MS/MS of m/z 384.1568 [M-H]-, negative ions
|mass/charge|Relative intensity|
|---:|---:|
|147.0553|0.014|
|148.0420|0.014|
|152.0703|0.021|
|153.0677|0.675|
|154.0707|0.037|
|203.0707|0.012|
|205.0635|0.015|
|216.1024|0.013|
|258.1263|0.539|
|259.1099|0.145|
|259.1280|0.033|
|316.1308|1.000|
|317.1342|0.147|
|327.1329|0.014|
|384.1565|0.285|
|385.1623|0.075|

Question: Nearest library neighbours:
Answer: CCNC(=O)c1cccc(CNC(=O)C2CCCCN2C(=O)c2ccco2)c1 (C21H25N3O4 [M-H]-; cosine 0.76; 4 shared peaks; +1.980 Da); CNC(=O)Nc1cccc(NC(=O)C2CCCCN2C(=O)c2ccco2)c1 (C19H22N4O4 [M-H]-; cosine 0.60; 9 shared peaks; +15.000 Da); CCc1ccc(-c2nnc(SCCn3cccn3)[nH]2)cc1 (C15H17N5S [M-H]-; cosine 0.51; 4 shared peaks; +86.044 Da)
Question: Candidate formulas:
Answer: C20H23N3O5 (+0.8 ppm), C15H27Cl2F2N5 (+7.6 ppm), C13H23ClF3N7O (+9.4 ppm); 89 CHNOPSFCl formulas within 10 ppm
Question: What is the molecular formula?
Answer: C20H23N3O5
Question: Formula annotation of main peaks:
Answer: 316.1308 C16H18N3O4-; 259.1099 C14H15N2O3-; 258.1263 C14H16N3O2-; 153.0677 C7H9N2O2-
Question: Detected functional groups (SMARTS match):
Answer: amide; benzene ring; piperidine; furan
Question: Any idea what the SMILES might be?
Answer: NC(=O)COc1cccc(CNC(=O)C2CCCCN2C(=O)c2ccco2)c1
Question: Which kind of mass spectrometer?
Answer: Bruker timsTOF Pro 2
Question: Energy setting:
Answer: 20/40/60 eV combined
Question: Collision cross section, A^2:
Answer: 188.7
